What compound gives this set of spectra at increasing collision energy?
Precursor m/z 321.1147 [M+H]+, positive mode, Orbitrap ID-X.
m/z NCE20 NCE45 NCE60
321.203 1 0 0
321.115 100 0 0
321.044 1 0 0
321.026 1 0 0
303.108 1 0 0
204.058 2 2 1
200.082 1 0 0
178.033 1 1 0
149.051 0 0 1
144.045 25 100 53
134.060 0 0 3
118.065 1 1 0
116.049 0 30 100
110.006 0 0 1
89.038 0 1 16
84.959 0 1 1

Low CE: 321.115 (C18H14FN4O+) most intense. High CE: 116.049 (C8H6N+) most intense.
{"fragments": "144.045 C9H6NO+, 116.049 C8H6N+, 89.038 C7H5+", "formula": "C18H13FN4O", "smiles": "Cc1c(C#N)cccc1C(=O)Nc1cn[nH]c1-c1ccccc1F"}
